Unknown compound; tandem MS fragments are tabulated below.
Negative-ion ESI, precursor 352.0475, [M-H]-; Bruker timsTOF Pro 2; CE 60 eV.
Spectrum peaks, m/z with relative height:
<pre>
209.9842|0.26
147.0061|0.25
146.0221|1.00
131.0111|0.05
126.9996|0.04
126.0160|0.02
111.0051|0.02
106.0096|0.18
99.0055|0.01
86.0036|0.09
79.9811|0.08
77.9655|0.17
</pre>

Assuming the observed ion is [M-H]-, M is 352.0475 + 1.0073 = 353.0548 Da.
Taking C13H14F3NO5S from the 118 candidates at 10 ppm (+0.8 ppm error, RDBE 6).
Fragment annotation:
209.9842 C6H3F3NO2S-, loss of C7H10O3
131.0111 C6H2F3-, loss of C7H11NO5S
79.9811 H2NO2S-, loss of C13H11F3O3
77.9655 NO2S-, loss of C13H13F3O3
It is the C13H14F3NO5S compound drawn as O=C(O)C1(CNS(=O)(=O)c2cc(F)c(F)c(F)c2)CCOCC1.
